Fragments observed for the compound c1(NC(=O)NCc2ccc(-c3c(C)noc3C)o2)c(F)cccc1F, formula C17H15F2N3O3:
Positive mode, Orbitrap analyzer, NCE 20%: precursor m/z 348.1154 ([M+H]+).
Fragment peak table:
peak_mz|Rel. Int.|assignment
126.055|27|C6H8NO2+
134.060|33|C8H8NO+
164.070|74|C9H10NO2+
176.070|1000|C10H10NO2+
193.097|400|C10H13N2O2+
202.050|48|C11H8NO3+
219.076|159|C11H11N2O3+
